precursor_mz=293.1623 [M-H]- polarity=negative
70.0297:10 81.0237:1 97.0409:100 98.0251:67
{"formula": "C14H22N4O3", "fragments": "98.0251 C4H4NO2-; 97.0409 C4H5N2O-; 70.0297 C3H4NO-", "smiles": "O=C(NCCc1nc(C)no1)C1CC(=O)N(CC(C)C)C1", "instrument": "Bruker timsTOF Pro 2", "collision_energy": "60 eV", "ccs": "178.3"}
